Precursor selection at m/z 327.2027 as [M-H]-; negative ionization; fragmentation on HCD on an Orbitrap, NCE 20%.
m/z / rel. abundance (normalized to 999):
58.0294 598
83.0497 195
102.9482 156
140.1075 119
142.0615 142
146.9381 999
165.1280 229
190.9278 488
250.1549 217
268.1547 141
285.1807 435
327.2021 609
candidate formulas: C15H31ClF2N2O (+2.1 ppm), C15H28N4O4 (-3.3 ppm), C13H27F3N4O2 (+4.2 ppm); 9 CHNOPSFCl formulas within 5 ppm
formula: C15H28N4O4
groups: carboxylic acid; amide; alcohol; guanidine
smiles: O=C(O)C1CC(N=C(N)N)C(C(NC(C)=O)C(CC)CC)C1O
name: Peramivir
